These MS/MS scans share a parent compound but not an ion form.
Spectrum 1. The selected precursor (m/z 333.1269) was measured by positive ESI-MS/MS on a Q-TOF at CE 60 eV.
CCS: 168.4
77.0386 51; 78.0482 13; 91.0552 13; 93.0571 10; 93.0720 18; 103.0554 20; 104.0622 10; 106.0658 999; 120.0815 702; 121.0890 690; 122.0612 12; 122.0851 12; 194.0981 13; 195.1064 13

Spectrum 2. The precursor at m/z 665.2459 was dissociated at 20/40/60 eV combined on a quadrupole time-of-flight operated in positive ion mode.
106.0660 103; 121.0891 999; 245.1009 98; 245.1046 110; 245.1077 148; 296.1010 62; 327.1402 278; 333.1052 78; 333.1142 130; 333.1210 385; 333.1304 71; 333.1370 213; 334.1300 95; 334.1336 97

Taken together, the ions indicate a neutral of 332.1196 from 333.1269 as [M+H]+; 332.1193 from 665.2459 as [2M+H]+.
1. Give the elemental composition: C17H20N2O3S
2. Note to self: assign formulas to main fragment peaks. from the [2M+H]+ precursor, 121.0891 C8H11N+; 106.0660 C7H8N+
3. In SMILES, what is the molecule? CC(=O)Nc1cc(S(=O)(=O)Nc2ccc(C)cc2C)ccc1C
